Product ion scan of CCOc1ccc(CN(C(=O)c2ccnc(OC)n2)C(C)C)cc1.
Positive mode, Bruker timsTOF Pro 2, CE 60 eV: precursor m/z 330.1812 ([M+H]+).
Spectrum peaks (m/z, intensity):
s, > 30 %	107.0495 [C7H7O+], 111.0556 [C5H7N2O+]
m, 5–30 %	68.0502 [C4H6N+], 77.0390 [C6H5+], 95.0496 [C6H7O+], 122.0605
w, ≤ 5 %	79.0547 [C6H7+], 110.0478 [C5H6N2O+], 121.0656 [C8H9O+]
CCS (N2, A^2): 179.0
